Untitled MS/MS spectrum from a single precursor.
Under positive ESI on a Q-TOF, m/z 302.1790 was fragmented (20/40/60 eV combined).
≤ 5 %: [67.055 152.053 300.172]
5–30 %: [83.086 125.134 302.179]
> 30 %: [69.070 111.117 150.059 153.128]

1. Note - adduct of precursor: [M+H]+
2. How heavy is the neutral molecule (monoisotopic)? 301.1712
3. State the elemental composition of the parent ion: C15H28NO3S+
4. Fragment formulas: 153.128 C10H17O+, 150.059 C5H12NO2S+, 125.134 C9H17+, 111.117 C8H15+, 83.086 C6H11+, 69.070 C5H9+
5. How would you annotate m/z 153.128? C10H17O+
6. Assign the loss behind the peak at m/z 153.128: C5H11NO2S
7. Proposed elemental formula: C15H27NO3S
8. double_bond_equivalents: 3
9. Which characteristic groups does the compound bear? amide
10. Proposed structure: CC1CN(C(=O)CC2CCCCC2(C)C)CCS1(=O)=O
11. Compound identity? 4-[2-(2,2-dimethylcyclohexyl)acetyl]-2-methyl-1lambda6-thiomorpholine-1,1-dione
